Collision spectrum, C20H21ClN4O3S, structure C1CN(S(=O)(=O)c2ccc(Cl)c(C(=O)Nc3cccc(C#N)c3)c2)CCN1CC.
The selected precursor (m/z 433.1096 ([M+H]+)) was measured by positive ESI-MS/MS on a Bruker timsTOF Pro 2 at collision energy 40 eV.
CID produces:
mz <- c(433.1096, 114.1156, 113.1078, 99.0919, 84.0811, 72.0809, 71.0732, 70.0654)
int <- c(27, 23, 14, 59, 2, 100, 6, 3)
label <- c("C20H22ClN4O3S+", "C6H14N2+", "C6H13N2+", "C5H11N2+", "C5H10N+", "C4H10N+", "C4H9N+", "C4H8N+")
